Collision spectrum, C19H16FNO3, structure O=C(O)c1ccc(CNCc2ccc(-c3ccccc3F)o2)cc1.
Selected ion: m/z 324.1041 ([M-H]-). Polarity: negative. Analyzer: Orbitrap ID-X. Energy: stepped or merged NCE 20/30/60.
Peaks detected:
mz = 41.003,133.045,161.040,280.113,324.104
INTENSITY = 0.159,0.134,0.533,0.076,1.000
